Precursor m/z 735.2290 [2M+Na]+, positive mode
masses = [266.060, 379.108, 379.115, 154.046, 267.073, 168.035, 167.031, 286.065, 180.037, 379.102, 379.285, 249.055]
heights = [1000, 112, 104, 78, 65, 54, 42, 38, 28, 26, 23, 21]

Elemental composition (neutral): C16H18F2N2O5. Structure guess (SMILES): CC(=O)NC(CC(=O)N1CCOCC1C(=O)O)c1c(F)cccc1F. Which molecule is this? 4-[3-(2,6-difluorophenyl)-3-acetamidopropanoyl]morpholine-3-carboxylic acid. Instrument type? Bruker timsTOF Pro 2. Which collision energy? 60 eV. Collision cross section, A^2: 257.9.
